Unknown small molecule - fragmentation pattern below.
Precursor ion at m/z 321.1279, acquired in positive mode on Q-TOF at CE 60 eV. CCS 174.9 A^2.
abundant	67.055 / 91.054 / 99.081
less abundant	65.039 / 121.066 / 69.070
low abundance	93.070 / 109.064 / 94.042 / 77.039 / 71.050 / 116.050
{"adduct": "[M+H]+", "neutral_mass": "320.1195", "precursor_ion": "C16H21N2O3S+", "fragments": "121.066 C8H9O+, 109.064 C7H9O+, 99.081 C6H11O+, 93.070 C7H9+, 91.054 C7H7+, 69.070 C5H9+, 67.055 C5H7+, 65.039 C5H5+", "diagnostic_ions": "91.054 = benzyl/tropylium; 77.039 = phenyl", "formula": "C16H20N2O3S", "rdbe": "8", "groups": "methoxy; thioether; benzene ring", "smiles": "COc1ccccc1Cc1nnc(SC2CCCC2OC)o1"}
